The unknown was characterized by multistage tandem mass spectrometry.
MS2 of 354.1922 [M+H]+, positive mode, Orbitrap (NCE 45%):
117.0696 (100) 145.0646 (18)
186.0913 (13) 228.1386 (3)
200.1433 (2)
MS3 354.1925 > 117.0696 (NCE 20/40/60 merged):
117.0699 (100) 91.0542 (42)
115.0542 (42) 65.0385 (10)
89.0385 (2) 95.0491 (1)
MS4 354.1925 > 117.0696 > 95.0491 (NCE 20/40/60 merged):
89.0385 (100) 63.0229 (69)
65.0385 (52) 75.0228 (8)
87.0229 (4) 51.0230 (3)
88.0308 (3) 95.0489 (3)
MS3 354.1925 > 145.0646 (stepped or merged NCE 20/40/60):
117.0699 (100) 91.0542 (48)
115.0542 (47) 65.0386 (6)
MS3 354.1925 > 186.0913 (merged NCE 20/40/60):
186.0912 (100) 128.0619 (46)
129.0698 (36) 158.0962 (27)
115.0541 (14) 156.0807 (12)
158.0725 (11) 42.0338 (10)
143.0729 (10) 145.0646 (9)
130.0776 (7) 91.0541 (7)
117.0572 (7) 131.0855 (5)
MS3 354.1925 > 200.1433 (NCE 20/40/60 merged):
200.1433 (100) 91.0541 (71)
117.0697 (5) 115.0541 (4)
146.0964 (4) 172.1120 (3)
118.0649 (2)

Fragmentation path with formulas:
C19H24N5O2+ -(C10H15N5O2)-> C9H9+
C19H24N5O2+ -(C9H15N5O)-> C10H9O+
C19H24N5O2+ -(C7H12N4O)-> C12H12NO+
C19H24N5O2+ -(C5H6N4O2)-> C14H18N+
- Best-fit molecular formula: C19H23N5O2
- Any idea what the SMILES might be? NC(=O)c1ncn(C2CCN(C(=O)C3(c4ccccc4)CC3)CC2)c1N
